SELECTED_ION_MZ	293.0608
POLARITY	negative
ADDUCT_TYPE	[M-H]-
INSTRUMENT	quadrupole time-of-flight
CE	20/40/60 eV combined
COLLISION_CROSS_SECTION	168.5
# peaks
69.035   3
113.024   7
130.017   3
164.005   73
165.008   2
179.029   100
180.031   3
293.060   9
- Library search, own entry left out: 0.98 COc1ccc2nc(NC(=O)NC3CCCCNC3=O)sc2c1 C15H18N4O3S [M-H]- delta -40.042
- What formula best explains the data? C13H14N2O4S
- Can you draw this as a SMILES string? COc1ccc2nc(NC(=O)CCCC(=O)O)sc2c1
